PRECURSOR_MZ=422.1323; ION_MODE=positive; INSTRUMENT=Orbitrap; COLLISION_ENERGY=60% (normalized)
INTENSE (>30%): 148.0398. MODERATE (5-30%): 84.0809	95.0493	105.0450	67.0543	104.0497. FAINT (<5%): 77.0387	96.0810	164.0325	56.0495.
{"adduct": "[M+H]+", "neutral_mass": "421.1249", "precursor_ion": "C20H19F3N3O4+", "formula": "C20H18F3N3O4", "rdbe": "12", "smiles": "n1(CC(=O)N2CCC(COc3cccc(C(F)(F)F)n3)C2)c(=O)oc2ccccc21"}
